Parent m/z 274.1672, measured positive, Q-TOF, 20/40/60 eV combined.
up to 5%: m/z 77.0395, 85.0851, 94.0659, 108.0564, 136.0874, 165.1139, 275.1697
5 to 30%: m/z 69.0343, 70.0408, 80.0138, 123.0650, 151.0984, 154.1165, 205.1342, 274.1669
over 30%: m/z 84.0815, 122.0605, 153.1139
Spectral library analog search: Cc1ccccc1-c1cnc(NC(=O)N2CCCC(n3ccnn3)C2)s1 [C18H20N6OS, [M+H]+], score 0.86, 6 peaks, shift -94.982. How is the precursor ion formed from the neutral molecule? [M+H]+. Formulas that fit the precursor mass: C11H20FN5O2 (-0.7 ppm), C12H24N3O2P (-2.5 ppm), C14H19N5O (+3.5 ppm), C8H21F2N5O3 (-4.8 ppm), C11H23N5OS (-8.8 ppm); 10 CHNOPSFCl formulas within 10 ppm. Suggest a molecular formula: C14H19N5O. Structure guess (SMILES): c1nc(C2CCCCN2Cc2cnoc2C2CC2)n[nH]1.
